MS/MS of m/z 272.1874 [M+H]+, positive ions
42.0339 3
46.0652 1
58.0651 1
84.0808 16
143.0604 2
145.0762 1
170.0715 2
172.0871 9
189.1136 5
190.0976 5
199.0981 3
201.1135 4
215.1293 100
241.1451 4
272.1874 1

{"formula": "C15H21N5", "smiles": "CN1CCN(c2nc(N(C)C)c3ccccc3n2)CC1", "instrument": "Orbitrap ID-X", "collision_energy": "NCE 45"}
